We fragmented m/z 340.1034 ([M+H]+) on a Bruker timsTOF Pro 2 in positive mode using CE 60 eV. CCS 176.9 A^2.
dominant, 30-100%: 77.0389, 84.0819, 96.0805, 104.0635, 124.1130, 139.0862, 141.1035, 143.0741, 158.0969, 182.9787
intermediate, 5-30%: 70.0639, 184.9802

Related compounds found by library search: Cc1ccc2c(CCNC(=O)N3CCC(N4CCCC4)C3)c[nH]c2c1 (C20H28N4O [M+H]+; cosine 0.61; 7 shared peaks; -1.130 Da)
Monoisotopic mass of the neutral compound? 339.0946
Assigned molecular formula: C15H22BrN3O
Indicative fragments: 84.0819 = tetrahydropyridinium (piperidine type), 77.0389 = phenyl
SMILES: Cc1cccc(CNC(=O)NC2CCN(C)CC2)c1Br
